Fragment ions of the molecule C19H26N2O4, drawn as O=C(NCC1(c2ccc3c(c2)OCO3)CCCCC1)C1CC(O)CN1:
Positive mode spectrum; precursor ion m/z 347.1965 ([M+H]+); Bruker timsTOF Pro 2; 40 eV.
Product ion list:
(68.050, 9) C4H6N+
(86.061, 51) C4H8NO+
(95.086, 4) C7H11+
(131.082, 2) C5H11N2O2+
(135.044, 100) C8H7O2+
(187.112, 2) C13H15O+
(217.122, 3) C14H17O2+
Collision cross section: 186.1
